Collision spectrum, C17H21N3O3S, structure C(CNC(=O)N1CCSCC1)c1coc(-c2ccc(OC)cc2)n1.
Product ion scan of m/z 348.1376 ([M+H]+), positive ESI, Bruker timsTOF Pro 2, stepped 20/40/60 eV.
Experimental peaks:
strong (>30%): 245.0928
medium (5-30%): 134.0610 202.0872 147.0800 174.0923 348.1392
weak (<5%): 104.0542 135.0496
